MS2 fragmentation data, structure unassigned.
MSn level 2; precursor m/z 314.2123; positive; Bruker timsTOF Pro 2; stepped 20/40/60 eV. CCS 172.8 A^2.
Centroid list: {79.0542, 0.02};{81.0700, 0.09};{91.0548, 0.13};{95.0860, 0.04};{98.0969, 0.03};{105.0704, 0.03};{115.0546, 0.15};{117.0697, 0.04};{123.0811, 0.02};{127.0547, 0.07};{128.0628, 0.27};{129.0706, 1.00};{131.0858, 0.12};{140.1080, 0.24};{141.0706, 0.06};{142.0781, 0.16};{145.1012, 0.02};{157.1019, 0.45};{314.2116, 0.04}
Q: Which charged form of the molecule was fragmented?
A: [M+H-H2O]+
Q: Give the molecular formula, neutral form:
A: C20H29NO3
Q: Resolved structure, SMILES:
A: O=C(CC1(O)CCCCC1)NC(CC1CCOC1)c1ccccc1
